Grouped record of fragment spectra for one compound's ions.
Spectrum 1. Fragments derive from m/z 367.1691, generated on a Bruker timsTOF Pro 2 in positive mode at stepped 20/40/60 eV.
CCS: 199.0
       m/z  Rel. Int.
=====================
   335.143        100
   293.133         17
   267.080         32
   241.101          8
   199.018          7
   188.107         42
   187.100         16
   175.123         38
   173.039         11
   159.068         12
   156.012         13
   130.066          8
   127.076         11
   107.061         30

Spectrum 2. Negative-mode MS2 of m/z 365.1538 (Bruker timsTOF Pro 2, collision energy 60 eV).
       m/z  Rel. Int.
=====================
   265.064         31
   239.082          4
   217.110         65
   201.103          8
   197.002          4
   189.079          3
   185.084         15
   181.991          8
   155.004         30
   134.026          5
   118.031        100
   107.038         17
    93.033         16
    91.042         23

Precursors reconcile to 366.1618 from 367.1691 as [M+H]+, 366.1611 from 365.1538 as [M-H]-.
Molecular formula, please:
C18H26N2O4S
Note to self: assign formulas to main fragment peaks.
from the [M-H]- precursor, 217.110 C13H15NO2-, 155.004 C6H5NO2S-, 118.031 C7H4NO-, 107.038 C6H5NO-, 93.033 C6H5O-
Molecule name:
N-[4-(cyclopentylsulfamoyl)phenyl]-2-(1-methoxycyclobutyl)acetamide
Connectivity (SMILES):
C1CCC(NS(=O)(=O)c2ccc(NC(=O)CC3(OC)CCC3)cc2)C1
